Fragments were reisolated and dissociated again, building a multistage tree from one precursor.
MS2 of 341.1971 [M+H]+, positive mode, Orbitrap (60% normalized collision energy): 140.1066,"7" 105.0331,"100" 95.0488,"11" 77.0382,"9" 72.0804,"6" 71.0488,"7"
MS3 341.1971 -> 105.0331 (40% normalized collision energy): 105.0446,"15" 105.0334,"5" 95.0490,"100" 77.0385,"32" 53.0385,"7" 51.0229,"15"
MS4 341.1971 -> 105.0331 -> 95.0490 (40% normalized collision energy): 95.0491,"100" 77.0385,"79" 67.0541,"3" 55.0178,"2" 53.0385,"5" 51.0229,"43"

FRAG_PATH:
C19H25N4O2+ -(C12H20N4O)-> C7H5O+
FORMULA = C19H24N4O2
SMILES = C1(N2CCCC(c3[nH]ncc3NC(=O)c3ccccc3)C2)CCOC1
